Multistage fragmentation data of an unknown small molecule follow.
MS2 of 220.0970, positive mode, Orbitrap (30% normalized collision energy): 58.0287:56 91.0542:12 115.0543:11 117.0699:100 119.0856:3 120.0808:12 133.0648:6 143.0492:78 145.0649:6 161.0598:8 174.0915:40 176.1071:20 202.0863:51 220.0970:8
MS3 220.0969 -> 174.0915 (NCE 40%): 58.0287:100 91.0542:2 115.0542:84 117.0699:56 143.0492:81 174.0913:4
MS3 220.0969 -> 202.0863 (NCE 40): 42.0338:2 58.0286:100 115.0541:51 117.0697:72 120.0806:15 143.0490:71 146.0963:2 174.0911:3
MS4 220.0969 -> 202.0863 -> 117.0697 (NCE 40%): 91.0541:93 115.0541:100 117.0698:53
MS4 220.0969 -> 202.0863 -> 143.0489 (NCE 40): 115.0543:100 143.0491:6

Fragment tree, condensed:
C12H14NO3+ -(CH2O2)-> C11H12NO+
C12H14NO3+ -(H2O)-> C12H12NO2+ -(C3H3NO2)-> C9H9+
C12H14NO3+ -(H2O)-> C12H12NO2+ -(C2H5NO)-> C10H7O+
adduct	[M+H]+
formula	C12H13NO3
name	1-methyl-5-oxo-2-phenylpyrrolidine-3-carboxylic acid
smiles	O=C(O)C1CC(=O)N(C)C1c1ccccc1
